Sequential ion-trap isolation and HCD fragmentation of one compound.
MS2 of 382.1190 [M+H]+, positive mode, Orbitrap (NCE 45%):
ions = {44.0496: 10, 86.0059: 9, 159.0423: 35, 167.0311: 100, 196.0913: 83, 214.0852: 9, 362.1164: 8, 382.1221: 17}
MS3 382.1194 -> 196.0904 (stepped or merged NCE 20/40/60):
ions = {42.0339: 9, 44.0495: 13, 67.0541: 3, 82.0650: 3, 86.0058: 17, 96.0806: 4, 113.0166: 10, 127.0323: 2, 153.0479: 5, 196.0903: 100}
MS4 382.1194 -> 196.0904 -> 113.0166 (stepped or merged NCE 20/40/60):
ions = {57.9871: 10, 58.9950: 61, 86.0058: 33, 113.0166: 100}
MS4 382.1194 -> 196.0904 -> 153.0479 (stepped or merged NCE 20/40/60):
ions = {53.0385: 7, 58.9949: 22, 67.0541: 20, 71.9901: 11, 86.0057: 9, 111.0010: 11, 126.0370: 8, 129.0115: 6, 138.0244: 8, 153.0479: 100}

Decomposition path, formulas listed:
C18H19F3N3OS+ -(C9H5F3O)-> C9H14N3S+ -(C5H9N)-> C4H5N2S+
C18H19F3N3OS+ -(C9H5F3O)-> C9H14N3S+ -(C2H5N)-> C7H9N2S+
FORMULA: C18H18F3N3OS
SMILES: O=C(Cc1ccc(C(F)(F)F)cc1)N1CC2CN(c3nccs3)CC2C1
